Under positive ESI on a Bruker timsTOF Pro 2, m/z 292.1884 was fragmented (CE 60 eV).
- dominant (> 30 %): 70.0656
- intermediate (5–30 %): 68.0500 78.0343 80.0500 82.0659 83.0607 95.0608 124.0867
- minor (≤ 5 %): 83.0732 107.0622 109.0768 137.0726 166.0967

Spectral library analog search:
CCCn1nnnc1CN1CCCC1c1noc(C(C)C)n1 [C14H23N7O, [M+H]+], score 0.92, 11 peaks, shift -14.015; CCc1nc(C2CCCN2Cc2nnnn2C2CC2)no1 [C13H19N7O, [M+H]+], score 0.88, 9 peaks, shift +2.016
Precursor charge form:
[M+H]+
Candidate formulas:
C13H21N7O (+1.3 ppm), C12H25N3O5 (+5.8 ppm), C15H30ClNS (+8.2 ppm); 12 CHNOPSFCl formulas within 10 ppm
What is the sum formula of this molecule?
C13H21N7O
Identify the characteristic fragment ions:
70.0656 = pyrrolinium (proline/pyrrolidine immonium)
Which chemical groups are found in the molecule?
tertiary amine, pyrrolidine
Structure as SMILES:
CCCCn1nnnc1CN1CCCC1c1noc(C)n1
